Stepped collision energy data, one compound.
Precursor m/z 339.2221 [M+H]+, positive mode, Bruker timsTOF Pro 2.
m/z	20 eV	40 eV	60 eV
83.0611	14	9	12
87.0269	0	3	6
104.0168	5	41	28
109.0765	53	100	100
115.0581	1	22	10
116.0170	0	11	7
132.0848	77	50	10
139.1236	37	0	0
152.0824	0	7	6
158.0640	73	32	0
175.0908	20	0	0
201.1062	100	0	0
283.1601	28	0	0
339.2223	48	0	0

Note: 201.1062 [C9H17N2OS+] is the top peak at low CE, replaced by 109.0765 [C6H9N2+] once the energy is high.
{"fragments": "283.1601 C13H23N4OS+, 201.1062 C9H17N2OS+, 175.0908 C7H15N2OS+, 158.0640 C7H12NOS+, 139.1236 C8H15N2+, 132.0848 C6H14NS+, 116.0170 C4H6NOS+, 115.0581 C6H11S+", "formula": "C17H30N4OS", "name": "N-[1-(1-tert-butyl-3-methyl-1H-pyrazol-4-yl)ethyl]-5-methyl-1,4-thiazepane-4-carboxamide", "smiles": "Cc1nn(C(C)(C)C)cc1C(C)NC(=O)N1CCSCCC1C"}
